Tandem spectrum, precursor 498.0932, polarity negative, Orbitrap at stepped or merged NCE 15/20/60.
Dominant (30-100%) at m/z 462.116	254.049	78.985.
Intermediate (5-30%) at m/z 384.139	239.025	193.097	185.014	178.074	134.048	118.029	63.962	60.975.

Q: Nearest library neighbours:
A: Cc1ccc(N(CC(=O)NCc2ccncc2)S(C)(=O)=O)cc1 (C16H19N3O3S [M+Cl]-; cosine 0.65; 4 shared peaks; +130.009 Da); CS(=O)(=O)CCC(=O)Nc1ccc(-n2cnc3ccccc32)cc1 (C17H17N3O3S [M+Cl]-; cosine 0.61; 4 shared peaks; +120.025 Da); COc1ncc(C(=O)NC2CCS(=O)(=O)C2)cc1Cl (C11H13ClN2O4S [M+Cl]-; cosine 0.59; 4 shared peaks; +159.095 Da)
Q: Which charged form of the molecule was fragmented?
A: [M+Cl]-
Q: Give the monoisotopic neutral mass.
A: 463.1236
Q: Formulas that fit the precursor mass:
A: C15H24F3N3O8S (+0.4 ppm), C21H25N3O5S2 (+0.5 ppm), C13H24ClF6N5O2S (-1.2 ppm), C18H24ClF2N5O3S (-4.0 ppm), C20H28F2NO3PS2 (+4.7 ppm); 145 CHNOPSFCl formulas within 5 ppm
Q: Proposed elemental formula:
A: C21H25N3O5S2
Q: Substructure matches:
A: amide, methoxy, aniline nitrogen, sulfonamide, thioether, benzene ring
Q: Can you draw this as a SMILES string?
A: c1(C=NNC(=O)C(C)N(c2ccc(OC)cc2)S(C)(=O)=O)ccc(OC2CSC2)cc1
